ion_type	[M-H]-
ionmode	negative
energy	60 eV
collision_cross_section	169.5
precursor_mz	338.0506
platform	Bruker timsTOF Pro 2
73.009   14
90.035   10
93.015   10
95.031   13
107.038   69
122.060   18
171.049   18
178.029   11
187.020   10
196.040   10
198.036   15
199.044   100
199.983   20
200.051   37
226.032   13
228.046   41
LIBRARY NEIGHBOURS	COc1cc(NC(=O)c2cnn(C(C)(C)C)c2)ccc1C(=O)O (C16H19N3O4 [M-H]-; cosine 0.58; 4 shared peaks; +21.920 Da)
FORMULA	C15H14FNO5S
PRECURSOR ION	C15H13FNO5S-
FRAGMENTS	199.983 C7H3FNO3S-, 122.060 C7H8NO-, 107.038 C6H5NO-, 95.031 C6H4F-, 73.009 C6H-
SMILES	COC(=O)c1ccc(F)cc1S(=O)(=O)Nc1cccc(OC)c1
